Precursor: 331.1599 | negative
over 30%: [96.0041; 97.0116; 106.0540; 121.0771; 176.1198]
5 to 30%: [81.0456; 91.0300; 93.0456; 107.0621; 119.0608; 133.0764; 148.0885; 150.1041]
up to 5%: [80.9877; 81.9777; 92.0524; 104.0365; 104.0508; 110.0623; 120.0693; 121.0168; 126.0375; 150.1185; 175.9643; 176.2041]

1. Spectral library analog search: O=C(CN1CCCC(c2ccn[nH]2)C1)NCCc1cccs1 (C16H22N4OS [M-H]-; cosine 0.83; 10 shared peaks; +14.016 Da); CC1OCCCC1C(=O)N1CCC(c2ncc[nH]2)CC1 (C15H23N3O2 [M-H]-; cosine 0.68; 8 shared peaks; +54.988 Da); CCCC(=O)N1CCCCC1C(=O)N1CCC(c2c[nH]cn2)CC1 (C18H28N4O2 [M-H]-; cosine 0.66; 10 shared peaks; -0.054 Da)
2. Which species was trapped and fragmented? [M-H]-
3. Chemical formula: C17H24N4OS
4. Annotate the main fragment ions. 121.0771 C7H9N2-; 106.0540 C6H6N2-; 96.0041 C5H4S-
5. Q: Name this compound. 2-[3-(1H-pyrazol-5-yl)piperidin-1-yl]-N-[2-(thiophen-2-yl)ethyl]propanamide
6. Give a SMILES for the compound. c1ccc(CCNC(=O)C(C)N2CCCC(c3ccn[nH]3)C2)s1
7. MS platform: Bruker timsTOF Pro 2
8. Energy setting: 60 eV
9. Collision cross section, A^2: 187.4
